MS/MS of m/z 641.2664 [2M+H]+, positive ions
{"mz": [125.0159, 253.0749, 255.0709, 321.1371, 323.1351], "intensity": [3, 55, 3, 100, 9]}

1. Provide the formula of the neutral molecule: C17H21ClN2O2
2. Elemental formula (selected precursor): C34H43Cl2N4O4+
3. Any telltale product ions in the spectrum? 125.0159 = chlorobenzyl
4. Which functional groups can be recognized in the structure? amide; lactam; benzene ring; aryl chloride; prenyl
5. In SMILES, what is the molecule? CC(C)=CCN(Cc1ccc(Cl)cc1)C(=O)C1CCC(=O)N1
6. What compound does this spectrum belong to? (2R)-N-[(4-chlorophenyl)methyl]-N-(3-methylbut-2-en-1-yl)-5-oxopyrrolidine-2-carboxamide
7. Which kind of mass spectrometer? Bruker timsTOF Pro 2
8. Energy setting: 20 eV
9. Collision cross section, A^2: 243.2
